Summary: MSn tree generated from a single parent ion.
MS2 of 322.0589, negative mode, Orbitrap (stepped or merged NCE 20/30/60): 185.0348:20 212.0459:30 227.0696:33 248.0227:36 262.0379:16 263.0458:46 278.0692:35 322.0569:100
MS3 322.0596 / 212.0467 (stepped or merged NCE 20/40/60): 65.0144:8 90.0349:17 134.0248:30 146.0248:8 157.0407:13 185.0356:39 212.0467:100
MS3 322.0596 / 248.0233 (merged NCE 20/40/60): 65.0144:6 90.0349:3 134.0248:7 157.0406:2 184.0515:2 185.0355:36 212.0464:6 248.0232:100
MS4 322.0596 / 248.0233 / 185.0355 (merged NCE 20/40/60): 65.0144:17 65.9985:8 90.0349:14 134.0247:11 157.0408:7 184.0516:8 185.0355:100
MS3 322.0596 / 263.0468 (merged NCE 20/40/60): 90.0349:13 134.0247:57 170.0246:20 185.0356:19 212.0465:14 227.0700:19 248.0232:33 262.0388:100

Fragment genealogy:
C14H13ClN3O4-, minus C3H6O2 gives C11H7ClN3O2-
Selected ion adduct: [M-H]-
Which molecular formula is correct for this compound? C14H14ClN3O4
Predicted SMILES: COc1ccc(CNc2nc(Cl)cnc2C(=O)O)c(OC)c1
